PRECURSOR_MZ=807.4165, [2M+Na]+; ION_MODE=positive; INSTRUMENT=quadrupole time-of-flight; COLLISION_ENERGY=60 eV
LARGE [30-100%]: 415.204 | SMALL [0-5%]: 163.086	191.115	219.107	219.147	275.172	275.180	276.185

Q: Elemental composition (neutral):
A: C21H32N2O3S
Q: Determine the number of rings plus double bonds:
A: 7
Q: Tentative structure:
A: COc1ccc(SC(C)C(=O)N2CCN(C(=O)C(C)(C)C)CC2(C)C)cc1
